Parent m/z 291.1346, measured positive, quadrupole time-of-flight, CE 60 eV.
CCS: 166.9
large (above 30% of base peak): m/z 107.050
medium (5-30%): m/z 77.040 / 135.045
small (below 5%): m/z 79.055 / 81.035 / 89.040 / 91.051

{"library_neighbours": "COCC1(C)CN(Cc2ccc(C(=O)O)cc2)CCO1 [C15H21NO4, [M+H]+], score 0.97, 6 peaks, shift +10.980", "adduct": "[M+H]+", "neutral_mass": "290.1267", "formula": "C15H18N2O4", "fragments": "135.045 C8H7O2+, 107.050 C7H7O+, 77.040 C6H5+", "diagnostic_ions": "77.040 = phenyl", "groups": "carboxylic acid; amide; benzene ring", "smiles": "CNC(=O)C1(C(=O)N(C)Cc2ccc(C(=O)O)cc2)CC1", "name": "4-({N-methyl-1-[1-(methylcarbamoyl)cyclopropyl]formamido}methyl)benzoic acid"}
